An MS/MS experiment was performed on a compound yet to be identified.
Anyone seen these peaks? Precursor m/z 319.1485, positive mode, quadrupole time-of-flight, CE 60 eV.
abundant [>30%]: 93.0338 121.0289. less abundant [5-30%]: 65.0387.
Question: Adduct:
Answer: [M+H]+
Question: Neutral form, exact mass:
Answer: 318.1402
Question: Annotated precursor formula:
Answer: C17H23N2O2S+
Question: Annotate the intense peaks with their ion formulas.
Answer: 121.0289 C7H5O2+, 93.0338 C6H5O+, 65.0387 C5H5+
Question: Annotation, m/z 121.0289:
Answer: C7H5O2+
Question: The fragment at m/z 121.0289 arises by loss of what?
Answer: C10H18N2S
Question: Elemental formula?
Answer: C17H22N2O2S
Question: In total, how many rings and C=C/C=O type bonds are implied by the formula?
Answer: 8
Question: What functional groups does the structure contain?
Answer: amide, benzene ring, thiazole
Question: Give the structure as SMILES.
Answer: Cc1nc(CCNC(=O)c2ccc(OCC(C)C)cc2)cs1
Question: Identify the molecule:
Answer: N-[2-(2-methyl-1,3-thiazol-4-yl)ethyl]-4-(2-methylpropoxy)benzamide
